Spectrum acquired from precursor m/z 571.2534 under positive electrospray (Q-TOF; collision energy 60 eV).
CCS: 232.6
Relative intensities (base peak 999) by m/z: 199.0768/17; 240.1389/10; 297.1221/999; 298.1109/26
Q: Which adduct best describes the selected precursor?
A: [2M+Na]+
Q: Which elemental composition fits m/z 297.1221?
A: C15H18N2NaO3+
Q: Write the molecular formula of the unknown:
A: C15H18N2O3
Q: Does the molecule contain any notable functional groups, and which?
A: amide; lactam; benzene ring
Q: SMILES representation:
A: c1cccc2c1N(C(=O)C1CCC(C)O1)CC(=O)N2C
